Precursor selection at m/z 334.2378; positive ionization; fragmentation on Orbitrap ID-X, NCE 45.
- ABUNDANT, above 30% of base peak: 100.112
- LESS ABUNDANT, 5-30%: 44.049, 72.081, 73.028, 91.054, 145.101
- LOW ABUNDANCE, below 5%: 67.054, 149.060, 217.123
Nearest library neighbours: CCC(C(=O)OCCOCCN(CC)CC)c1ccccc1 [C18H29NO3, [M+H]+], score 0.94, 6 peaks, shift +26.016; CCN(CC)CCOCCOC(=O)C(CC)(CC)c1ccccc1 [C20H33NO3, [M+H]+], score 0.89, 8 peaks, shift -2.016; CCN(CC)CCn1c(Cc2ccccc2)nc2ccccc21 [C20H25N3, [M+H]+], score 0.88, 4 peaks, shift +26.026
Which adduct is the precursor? [M+H]+
Formulas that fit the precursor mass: C20H31NO3 (+0.4 ppm), C18H33F2NS (+1.0 ppm), C13H31N7OS (-1.7 ppm), C15H32ClN5O (+3.0 ppm), C14H32N5O2P (+3.5 ppm); 6 CHNOPSFCl formulas within 5 ppm
Predicted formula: C20H31NO3
Parent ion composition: C20H32NO3+
Annotated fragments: 145.101 C11H13+; 100.112 C6H14N+; 72.081 C4H10N+
Substructure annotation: ester, tertiary amine, benzene ring
Identify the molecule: carbetapentane
What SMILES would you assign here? CCN(CC)CCOCCOC(=O)C1(c2ccccc2)CCCC1
